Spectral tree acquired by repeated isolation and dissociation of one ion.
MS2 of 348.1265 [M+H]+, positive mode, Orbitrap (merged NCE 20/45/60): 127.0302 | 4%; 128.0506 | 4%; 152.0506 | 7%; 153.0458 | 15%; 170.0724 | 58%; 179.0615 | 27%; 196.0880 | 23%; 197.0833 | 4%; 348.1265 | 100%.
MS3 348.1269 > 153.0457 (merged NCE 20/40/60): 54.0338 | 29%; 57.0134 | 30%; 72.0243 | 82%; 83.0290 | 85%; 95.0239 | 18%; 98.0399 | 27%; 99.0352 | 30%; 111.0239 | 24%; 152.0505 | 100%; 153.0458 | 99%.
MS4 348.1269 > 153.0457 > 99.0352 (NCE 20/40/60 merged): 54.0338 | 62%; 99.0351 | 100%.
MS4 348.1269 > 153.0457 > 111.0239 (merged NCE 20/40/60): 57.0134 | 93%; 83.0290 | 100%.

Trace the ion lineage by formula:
C16H16F2N5O2+ -(C9H10FN3O)-> C7H6FN2O+ -(C3H2O)-> C4H4FN2+
C16H16F2N5O2+ -(C9H10FN3O)-> C7H6FN2O+ -(CH2N2)-> C6H4FO+
Q: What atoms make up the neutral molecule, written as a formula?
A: C16H15F2N5O2
Q: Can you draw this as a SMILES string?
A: c12ccc(F)cc1oc(N1CCN(c3nc(C)c(F)c(=O)[nH]3)CC1)n2
